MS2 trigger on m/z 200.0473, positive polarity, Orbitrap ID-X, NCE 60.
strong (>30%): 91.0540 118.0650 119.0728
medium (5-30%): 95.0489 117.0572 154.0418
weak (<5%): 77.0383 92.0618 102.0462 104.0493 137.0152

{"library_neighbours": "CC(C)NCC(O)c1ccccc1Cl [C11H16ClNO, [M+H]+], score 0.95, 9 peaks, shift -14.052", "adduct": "[M+H]+", "neutral_mass": "199.0400", "formula": "C9H10ClNO2", "neutral_losses": "CH2O2 (formic acid (or H2O + CO)) to 154.0418", "smiles": "NC(Cc1ccccc1Cl)C(=O)O"}
